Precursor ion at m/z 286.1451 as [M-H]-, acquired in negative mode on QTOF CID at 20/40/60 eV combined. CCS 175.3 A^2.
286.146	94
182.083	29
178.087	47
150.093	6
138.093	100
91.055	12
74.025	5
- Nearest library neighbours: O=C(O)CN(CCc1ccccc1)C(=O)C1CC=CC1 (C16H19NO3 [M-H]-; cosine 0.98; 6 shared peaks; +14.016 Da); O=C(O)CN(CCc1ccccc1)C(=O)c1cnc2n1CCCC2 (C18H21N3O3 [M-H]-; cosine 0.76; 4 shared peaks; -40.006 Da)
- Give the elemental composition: C17H21NO3
- Which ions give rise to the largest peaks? 182.083 C9H12NO3-, 178.087 C10H12NO2-, 150.093 C9H12NO-, 138.093 C8H12NO-, 91.055 C7H7-
- List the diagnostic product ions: 74.025 = glycinate
- Substructure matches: carboxylic acid, amide, benzene ring
- Structure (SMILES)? O=C(O)CN(CCc1ccccc1)C(=O)C1CC=CCC1
